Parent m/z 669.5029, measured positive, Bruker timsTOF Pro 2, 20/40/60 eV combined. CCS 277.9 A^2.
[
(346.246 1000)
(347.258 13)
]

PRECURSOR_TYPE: [2M+Na]+. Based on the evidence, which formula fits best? C18H33N3O2. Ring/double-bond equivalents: 4.
